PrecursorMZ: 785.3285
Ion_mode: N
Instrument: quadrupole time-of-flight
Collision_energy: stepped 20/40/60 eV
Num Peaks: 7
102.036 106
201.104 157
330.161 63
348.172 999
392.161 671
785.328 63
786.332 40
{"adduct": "[2M-H]-", "formula": "C22H23N3O4", "fragments": "392.161 C22H22N3O4-; 348.172 C21H22N3O2-; 330.161 C21H20N3O-; 201.104 C12H13N2O-; 102.036 C7H4N-", "smiles": "CC(C)Cn1nc(C(=O)Nc2cccc(C(C)C(=O)O)c2)c2ccccc2c1=O"}
